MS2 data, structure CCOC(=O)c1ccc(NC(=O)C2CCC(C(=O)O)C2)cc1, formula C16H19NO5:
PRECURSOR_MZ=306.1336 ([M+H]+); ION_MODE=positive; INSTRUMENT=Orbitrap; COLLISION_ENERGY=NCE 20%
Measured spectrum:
mz 113.0596 abund 2 "C6H9O2+"
mz 114.0913 abund 3 "C6H12NO+"
mz 120.0445 abund 2 "C7H6NO+"
mz 138.0550 abund 3 "C7H8NO2+"
mz 141.0546 abund 7 "C7H9O3+"
mz 166.0863 abund 24 "C9H12NO2+"
mz 192.0656 abund 6 "C10H10NO3+"
mz 260.1283 abund 30 "C15H18NO3+"
mz 288.1233 abund 100 "C16H18NO4+"
mz 306.1319 abund 4
